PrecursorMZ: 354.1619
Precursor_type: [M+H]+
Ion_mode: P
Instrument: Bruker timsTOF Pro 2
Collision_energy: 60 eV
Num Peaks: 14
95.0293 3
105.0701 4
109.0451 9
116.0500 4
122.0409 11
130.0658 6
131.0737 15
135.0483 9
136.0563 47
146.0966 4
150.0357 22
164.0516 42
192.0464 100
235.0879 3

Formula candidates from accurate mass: C11H23N5O8 (-0.1 ppm), C15H23F4N3S (-0.7 ppm), C20H20FN3O2 (+1.9 ppm), C12H25ClFN7S (-5.2 ppm), C19H28ClNOS (-9.6 ppm); 55 CHNOPSFCl formulas within 10 ppm. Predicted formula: C20H20FN3O2. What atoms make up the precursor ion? C20H21FN3O2+. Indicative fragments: 109.0451 = fluorobenzyl. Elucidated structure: CN1CCN(C(=O)c2cc3c(cc2F)NC(=O)CC3)Cc2ccccc21.
